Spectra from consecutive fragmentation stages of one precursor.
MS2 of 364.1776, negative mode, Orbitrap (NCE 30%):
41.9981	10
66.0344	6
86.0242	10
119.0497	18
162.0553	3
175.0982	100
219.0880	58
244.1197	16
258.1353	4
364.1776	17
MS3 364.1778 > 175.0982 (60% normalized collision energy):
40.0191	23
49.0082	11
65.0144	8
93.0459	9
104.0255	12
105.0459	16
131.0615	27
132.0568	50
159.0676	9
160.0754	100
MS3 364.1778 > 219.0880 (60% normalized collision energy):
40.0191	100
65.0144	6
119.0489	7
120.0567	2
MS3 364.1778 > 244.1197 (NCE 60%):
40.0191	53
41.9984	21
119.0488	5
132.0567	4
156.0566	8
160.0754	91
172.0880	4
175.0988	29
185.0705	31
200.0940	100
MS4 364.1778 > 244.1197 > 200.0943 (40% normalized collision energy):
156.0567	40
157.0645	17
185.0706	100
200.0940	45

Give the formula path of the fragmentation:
C20H22N5O2- -(C11H11NO2)-> C9H11N4-
C20H22N5O2- -(C8H8O)-> C12H14N5O- -(C2H4O)-> C10H10N5-
Q: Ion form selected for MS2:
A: [M-H]-
Q: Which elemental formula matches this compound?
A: C20H23N5O2
Q: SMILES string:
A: Cc1nn(C)c(C)c1-c1cc(C(=O)N2CCOC(c3ccccc3)C2)[nH]n1
